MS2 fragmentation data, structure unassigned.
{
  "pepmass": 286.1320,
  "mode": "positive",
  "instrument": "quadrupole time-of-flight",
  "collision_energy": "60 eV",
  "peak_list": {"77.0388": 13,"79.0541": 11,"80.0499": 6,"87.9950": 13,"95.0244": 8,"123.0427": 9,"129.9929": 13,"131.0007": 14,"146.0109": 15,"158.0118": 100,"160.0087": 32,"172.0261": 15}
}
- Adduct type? [M+H]+
- Anyone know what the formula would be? C13H20ClN3O2
- Compound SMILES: CCCOC1CCCN(c2cn[nH]c(=O)c2Cl)CC1
